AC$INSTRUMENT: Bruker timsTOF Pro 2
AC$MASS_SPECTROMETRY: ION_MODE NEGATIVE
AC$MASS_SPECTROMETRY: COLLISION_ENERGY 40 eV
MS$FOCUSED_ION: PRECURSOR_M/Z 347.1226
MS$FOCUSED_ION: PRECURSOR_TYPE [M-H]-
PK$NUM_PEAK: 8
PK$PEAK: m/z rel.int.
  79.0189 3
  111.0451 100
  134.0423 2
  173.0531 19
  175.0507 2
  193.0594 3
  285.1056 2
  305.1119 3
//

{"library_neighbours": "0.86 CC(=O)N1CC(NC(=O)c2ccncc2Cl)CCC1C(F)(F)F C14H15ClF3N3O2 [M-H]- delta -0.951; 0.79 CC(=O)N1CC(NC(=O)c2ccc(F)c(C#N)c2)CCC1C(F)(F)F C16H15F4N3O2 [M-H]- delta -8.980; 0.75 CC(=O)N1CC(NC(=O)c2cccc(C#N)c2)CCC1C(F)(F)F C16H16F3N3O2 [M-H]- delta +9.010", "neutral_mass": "348.1297", "candidate_formulas": "C15H19F3N2O4 (+0.5 ppm), C11H18F2N8OS (+1.8 ppm), C14H22F5O2P (+6.1 ppm), C10H26Cl2N6OS (+9.5 ppm), C16H18ClFN6 (+9.6 ppm); 86 CHNOPSFCl formulas within 10 ppm", "formula": "C15H19F3N2O4", "precursor_ion": "C15H18F3N2O4-", "fragments": "193.0594 C7H8F3N2O-, 173.0531 C7H7F2N2O-, 111.0451 C6H7O2-", "groups": "amide; methoxy; piperidine; furan; trifluoromethyl", "smiles": "CC(=O)N1CC(NC(=O)c2ccc(COC)o2)CCC1C(F)(F)F"}
